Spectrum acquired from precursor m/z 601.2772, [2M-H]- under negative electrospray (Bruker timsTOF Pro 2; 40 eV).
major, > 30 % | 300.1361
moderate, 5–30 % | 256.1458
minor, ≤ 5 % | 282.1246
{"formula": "C16H19N3O3", "fragments": "300.1361 C16H18N3O3-; 256.1458 C15H18N3O-", "smiles": "CC(C)(CC(=O)O)CC(=O)Nc1cnn(-c2ccccc2)c1"}
